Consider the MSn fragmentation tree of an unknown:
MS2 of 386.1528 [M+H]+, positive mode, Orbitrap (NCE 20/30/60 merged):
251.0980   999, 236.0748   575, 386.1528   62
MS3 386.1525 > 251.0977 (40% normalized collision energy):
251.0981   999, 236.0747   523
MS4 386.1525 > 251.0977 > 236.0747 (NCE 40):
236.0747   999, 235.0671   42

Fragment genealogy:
C21H17FN7+ -(C5H5N5)-> C16H12FN2+ -(CH3)-> C15H9FN2+
FORMULA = C21H16FN7
SMILES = c12ccc(F)cc1nc(-c1ccccn1)c(C(C)Nc1ncnc3nc[nH]c13)c2
